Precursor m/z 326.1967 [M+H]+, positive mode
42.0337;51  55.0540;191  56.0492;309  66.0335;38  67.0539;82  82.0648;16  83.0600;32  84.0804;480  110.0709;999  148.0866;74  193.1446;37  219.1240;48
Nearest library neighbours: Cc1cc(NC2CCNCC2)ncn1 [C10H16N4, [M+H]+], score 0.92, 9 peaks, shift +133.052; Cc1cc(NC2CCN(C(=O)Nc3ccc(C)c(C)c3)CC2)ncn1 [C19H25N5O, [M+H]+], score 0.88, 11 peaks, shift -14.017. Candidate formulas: C13H23F4N5 (+1.4 ppm), C18H23N5O (-2.6 ppm), C10H25ClFN9 (-3.5 ppm); 11 CHNOPSFCl formulas within 5 ppm. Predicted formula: C18H23N5O. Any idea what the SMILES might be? Cc1ccccc1NC(=O)N1CCC(N(C)c2ccncn2)CC1. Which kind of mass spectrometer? Orbitrap ID-X. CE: NCE 60%.
